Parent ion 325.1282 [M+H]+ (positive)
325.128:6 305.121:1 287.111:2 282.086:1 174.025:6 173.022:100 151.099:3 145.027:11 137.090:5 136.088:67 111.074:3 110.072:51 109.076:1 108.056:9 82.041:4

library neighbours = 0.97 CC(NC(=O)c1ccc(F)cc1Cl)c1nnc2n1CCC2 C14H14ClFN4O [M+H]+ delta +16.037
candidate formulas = C14H22F2O4S (+0.7 ppm), C9H20N6O5S (-2.1 ppm), C17H24O2S2 (-2.6 ppm), C15H15F3N4O (+3.5 ppm), C13H20N6S2 (+5.7 ppm); 52 CHNOPSFCl formulas within 10 ppm
formula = C15H15F3N4O
fragments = 173.022 C8H4F3O+, 145.027 C7H4F3+, 110.072 C5H8N3+
rdbe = 9
smiles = CC(NC(=O)c1ccc(C(F)F)c(F)c1)c1nnc2n1CCC2
instrument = Bruker timsTOF Pro 2
collision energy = 40 eV
ccs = 177.8
